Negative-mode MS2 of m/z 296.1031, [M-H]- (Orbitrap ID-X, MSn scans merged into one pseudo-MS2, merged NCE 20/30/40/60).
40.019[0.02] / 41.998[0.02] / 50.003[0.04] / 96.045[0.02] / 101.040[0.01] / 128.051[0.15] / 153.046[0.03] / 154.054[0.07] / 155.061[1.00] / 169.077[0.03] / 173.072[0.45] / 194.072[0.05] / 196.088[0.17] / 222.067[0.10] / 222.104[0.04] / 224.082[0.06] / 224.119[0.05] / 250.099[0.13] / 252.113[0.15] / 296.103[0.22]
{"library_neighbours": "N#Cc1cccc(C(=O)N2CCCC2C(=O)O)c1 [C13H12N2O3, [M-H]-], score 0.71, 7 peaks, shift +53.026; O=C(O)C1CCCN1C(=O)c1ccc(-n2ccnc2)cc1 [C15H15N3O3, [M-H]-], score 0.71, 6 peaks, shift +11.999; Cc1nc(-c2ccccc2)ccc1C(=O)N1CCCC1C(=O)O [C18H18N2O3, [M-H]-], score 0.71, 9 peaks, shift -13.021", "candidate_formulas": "C12H19F3NO2P (-0.6 ppm), C9H12FN9O2 (+1.9 ppm), C8H16F5N3O3 (-2.7 ppm), C16H15N3O3 (-3.2 ppm), C9H20N3O6P (+4.7 ppm); 17 CHNOPSFCl formulas within 5 ppm", "formula": "C16H15N3O3", "fragments": "252.113 C15H14N3O-; 250.099 C15H12N3O-; 224.082 C13H10N3O-; 222.067 C13H8N3O-; 196.088 C12H10N3-; 155.061 C10H7N2-; 154.054 C10H6N2-; 128.051 C9H6N-", "smiles": "O=C(O)C1CCCN1C(=O)c1ccc(-c2cncnc2)cc1"}
